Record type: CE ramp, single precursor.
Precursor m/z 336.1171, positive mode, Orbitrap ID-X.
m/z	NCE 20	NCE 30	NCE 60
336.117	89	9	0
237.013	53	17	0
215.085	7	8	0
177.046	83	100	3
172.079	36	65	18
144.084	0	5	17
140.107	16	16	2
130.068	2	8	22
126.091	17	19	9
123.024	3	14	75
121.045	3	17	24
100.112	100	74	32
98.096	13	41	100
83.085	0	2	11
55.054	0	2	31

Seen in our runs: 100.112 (C6H14N+) tops the low-energy scan, 98.096 (C6H12N+) tops the high-energy scan.
{"adduct": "[M+H]+", "formula": "C16H18FN3O2S", "smiles": "N1(C(=O)CSc2nnc(-c3ccc(F)cc3)o2)CCCCC1C", "name": "2-{[5-(4-fluorophenyl)-1,3,4-oxadiazol-2-yl]sulfanyl}-1-(2-methylpiperidin-1-yl)ethan-1-one"}
